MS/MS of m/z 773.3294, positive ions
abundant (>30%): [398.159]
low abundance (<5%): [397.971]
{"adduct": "[2M+Na]+", "formula": "C21H21N5O2", "fragments": "398.159 C21H21N5NaO2+", "instrument": "Bruker timsTOF Pro 2", "collision_energy": "stepped 20/40/60 eV", "ccs": "274.6"}
